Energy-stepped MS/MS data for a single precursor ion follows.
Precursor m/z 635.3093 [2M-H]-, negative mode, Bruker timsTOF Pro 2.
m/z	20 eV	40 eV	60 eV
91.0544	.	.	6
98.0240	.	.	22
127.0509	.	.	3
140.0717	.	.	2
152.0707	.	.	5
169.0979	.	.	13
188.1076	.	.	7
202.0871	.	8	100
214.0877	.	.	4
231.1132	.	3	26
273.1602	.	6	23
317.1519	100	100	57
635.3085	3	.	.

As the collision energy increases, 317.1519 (C17H21N2O4-) gives way to 202.0871 (C12H12NO2-) as the dominant ion.
Question: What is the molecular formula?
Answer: C17H22N2O4
Question: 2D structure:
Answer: C1C(=O)N(C(C)C)CC1C(=O)NCCc1cccc(C(=O)O)c1
